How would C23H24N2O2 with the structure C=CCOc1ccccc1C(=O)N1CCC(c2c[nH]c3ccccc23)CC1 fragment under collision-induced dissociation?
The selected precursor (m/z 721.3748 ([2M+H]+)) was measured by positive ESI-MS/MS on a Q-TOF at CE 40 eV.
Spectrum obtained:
#;mz;relative abundance;Ion
1;161.060;378;C10H9O2+
2;182.096;50;C13H12N+
3;201.140;37;C13H17N2+
4;227.118;39;C14H15N2O+
5;241.169;27;
6;320.152;43;C20H20N2O2+
7;361.192;999;C23H25N2O2+
